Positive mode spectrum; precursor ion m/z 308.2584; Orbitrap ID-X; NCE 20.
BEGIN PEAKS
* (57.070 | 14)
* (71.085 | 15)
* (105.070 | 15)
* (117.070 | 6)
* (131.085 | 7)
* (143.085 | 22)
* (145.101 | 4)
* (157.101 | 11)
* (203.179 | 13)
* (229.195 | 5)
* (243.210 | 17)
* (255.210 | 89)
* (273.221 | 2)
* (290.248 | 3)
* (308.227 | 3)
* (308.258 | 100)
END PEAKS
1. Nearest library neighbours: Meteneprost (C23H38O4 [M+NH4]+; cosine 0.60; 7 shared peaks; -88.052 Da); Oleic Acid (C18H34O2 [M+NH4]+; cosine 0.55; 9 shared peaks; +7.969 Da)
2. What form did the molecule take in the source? [M+H]+
3. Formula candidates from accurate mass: C19H33NO2 (0.0 ppm), C12H33N7S (-2.3 ppm), C16H34FNO3 (-3.7 ppm); 4 CHNOPSFCl formulas within 5 ppm
4. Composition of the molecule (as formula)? C19H33NO2
5. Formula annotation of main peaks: 255.210 C19H27+; 243.210 C18H27+; 143.085 C11H11+; 105.070 C8H9+; 71.085 C5H11+
6. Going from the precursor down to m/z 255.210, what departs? H7NO2
7. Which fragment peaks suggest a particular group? 57.070 = butyl cation
8. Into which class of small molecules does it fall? Amines
9. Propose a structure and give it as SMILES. c1cc(CCC(N)(CO)CO)ccc1CCCCCCCC
10. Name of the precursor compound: Fingolimod
